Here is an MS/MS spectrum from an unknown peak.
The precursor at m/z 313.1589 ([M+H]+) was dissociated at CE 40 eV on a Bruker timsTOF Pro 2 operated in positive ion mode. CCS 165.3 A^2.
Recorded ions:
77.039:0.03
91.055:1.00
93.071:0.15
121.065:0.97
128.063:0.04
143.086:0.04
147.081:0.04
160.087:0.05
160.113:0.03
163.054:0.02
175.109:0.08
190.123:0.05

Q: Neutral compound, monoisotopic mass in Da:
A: 312.1508
Q: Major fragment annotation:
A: 190.123 C12H16NO+; 160.087 C11H12O+; 121.065 C8H9O+; 93.071 C7H9+; 91.055 C7H7+
Q: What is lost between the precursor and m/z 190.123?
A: C3H9NO2S
Q: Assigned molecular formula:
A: C15H24N2O3S
Q: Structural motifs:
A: methoxy; sulfonamide; benzene ring; pyrrolidine
Q: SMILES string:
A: COc1ccccc1CC1CCCN1S(=O)(=O)NC(C)C
